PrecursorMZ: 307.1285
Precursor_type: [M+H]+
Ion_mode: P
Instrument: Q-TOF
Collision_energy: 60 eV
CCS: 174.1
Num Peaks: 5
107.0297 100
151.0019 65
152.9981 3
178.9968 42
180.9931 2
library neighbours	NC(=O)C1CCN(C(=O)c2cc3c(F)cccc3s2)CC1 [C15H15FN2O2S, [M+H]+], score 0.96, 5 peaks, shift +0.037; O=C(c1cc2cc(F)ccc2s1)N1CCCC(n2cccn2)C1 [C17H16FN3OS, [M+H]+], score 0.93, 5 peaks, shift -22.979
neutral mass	306.1202
formula	C16H19FN2OS
smiles	NCCC1CCN(C(=O)c2cc3ccc(F)cc3s2)CC1
